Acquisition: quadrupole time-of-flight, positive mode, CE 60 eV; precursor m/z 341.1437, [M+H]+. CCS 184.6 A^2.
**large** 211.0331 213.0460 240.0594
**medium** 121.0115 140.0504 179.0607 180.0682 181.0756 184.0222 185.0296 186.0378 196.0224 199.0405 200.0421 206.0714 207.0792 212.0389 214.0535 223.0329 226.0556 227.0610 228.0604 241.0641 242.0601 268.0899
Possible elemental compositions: C18H20N4OS (+1.9 ppm), C9H21ClN8O4 (-3.0 ppm), C23H17FN2 (-3.4 ppm), C10H19ClF2N8O (+7.6 ppm), C18H17FN4O2 (+8.4 ppm); 59 CHNOPSFCl formulas within 10 ppm
Elemental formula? C18H20N4OS
Major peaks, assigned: 268.0899 C15H14N3S+; 240.0594 C13H10N3S+; 228.0604 C12H10N3S+; 223.0329 C13H7N2S+; 211.0331 C12H7N2S+; 196.0224 C12H6NS+
Propose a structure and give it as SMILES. CCNC(=O)CN(CC)c1ncnc2sc(-c3ccccc3)cc12
